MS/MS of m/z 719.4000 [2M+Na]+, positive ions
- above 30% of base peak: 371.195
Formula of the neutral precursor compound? C19H28N2O4
Key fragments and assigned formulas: 371.195 C19H28N2NaO4+
Instrument: Bruker timsTOF Pro 2
CE: 20 eV
Collision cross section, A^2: 260.6
